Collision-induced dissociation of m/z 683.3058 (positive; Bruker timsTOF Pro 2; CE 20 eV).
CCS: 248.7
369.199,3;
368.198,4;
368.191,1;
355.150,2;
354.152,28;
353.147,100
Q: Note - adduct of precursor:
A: [2M+Na]+
Q: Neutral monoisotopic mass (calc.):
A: 330.1580
Q: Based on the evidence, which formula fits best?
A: C18H22N2O4
Q: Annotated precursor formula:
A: C36H44N4NaO8+
